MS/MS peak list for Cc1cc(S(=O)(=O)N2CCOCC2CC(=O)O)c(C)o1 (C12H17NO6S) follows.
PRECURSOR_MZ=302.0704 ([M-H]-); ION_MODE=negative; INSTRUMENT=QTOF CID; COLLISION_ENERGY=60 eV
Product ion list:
63.9633(100%) 64.9708(38%) 79.0192(14%) 81.0338(4%) 93.0350(10%) 95.0505(31%) 105.9962(14%) 164.0385(10%)
Ion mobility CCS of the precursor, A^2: 165.8
